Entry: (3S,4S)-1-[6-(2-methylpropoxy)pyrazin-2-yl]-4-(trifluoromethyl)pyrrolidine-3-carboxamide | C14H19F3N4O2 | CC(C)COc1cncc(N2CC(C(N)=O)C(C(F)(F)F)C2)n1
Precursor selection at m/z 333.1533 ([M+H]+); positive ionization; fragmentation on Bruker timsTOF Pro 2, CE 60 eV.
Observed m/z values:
        mass    intensity   annotation
======================================
    164.0630          100
    138.0538           99
    204.0757           81  C10H10N3O2+
    232.0705           77   C9H9F3N3O+
    192.0586           32
     96.0566           32
    260.0654           30 C10H9F3N3O2+
    109.0270           29      C4H4F3+
    205.0589           29
    178.0484           29
     89.0209           24      C4H3F2+
    137.0220           24     C5H4F3O+
    137.0517           24
    166.0485           21    C6H7F3NO+
    134.0722           20
    124.0515           20
    164.0822           20    C8H10N3O+
    177.0645           18
    184.0690           18
    144.0566           17
CCS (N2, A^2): 178.4
